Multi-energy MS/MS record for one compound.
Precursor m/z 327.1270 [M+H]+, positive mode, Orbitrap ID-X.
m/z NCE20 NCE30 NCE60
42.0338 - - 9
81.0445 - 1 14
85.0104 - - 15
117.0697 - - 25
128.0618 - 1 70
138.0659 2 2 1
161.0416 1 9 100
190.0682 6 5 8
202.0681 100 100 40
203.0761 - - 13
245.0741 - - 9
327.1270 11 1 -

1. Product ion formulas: 203.0761 C12H13NS+; 202.0681 C12H12NS+; 81.0445 C4H5N2+
2. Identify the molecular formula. C17H18N4OS
3. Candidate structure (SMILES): Cc1ccccc1-c1nc(C)c(CNC(=O)Cn2cccn2)s1
